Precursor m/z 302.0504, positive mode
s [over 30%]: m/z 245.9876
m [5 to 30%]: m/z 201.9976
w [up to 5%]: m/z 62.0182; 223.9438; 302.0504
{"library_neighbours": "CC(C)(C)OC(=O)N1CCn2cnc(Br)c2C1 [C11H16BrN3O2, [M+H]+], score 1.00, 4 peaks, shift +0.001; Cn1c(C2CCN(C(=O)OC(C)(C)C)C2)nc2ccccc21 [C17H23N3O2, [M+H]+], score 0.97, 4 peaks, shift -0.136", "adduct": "[M+H]+", "neutral_mass": "301.0426", "formula": "C11H16BrN3O2", "smiles": "CC(C)(C)OC(=O)N1CCn2c(Br)cnc2C1", "instrument": "Orbitrap ID-X", "collision_energy": "NCE 20"}
